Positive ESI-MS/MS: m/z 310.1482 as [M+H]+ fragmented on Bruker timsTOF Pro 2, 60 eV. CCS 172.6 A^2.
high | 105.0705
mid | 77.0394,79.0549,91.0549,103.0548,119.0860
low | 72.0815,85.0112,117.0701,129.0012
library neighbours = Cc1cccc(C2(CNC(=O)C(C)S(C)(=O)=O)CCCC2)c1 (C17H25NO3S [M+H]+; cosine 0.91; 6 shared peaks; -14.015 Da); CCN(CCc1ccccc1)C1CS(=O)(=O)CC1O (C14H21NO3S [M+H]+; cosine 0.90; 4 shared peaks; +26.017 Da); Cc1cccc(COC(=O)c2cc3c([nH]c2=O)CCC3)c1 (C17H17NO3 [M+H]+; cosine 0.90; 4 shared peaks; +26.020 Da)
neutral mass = 309.1399
candidate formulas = C16H21ClFN3 (+0.4 ppm), C16H23NO3S (+3.4 ppm), C8H20ClN9O2 (-6.2 ppm), C13H21F2NO5 (+6.9 ppm), C11H21F2N5OS (-8.3 ppm); 24 CHNOPSFCl formulas within 10 ppm
formula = C16H23NO3S
diagnostic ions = 77.0394 = phenyl
groups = amide; sulfone; benzene ring
smiles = C(C)(C)(CNC(=O)C1CCS(=O)(=O)C1)c1ccccc1C
